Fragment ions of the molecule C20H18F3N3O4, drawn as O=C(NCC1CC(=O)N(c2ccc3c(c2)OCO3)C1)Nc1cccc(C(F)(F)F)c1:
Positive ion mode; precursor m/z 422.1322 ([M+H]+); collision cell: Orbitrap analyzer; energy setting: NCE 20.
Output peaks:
intense, > 30 %: 235.1078, 261.0870, 422.1321
moderate, 5–30 %: 162.0525
faint, ≤ 5 %: 382.1194
